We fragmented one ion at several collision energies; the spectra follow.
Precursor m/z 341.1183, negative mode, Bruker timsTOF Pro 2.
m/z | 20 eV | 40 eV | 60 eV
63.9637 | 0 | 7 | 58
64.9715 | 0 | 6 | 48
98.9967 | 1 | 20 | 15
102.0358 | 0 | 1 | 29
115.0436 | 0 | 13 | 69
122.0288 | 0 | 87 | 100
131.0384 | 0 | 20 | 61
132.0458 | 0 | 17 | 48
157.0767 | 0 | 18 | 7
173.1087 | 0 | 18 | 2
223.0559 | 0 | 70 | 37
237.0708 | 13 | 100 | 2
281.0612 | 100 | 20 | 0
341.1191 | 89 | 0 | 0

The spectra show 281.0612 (C12H13N2O4S-) as the strongest signal at low energy, with 122.0288 (C3H8NO2S-) taking its place at high energy.
1. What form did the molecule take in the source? [M-H]-
2. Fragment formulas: 281.0612 C12H13N2O4S-; 237.0708 C11H13N2O2S-; 223.0559 C10H11N2O2S-; 132.0458 C8H6NO-; 131.0384 C8H5NO-; 122.0288 C3H8NO2S-; 115.0436 C8H5N-; 102.0358 C7H4N-
3. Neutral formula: C15H22N2O5S
4. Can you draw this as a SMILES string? CC(C)NS(=O)(=O)c1cccc(C(=O)NCC(=O)OC(C)C)c1
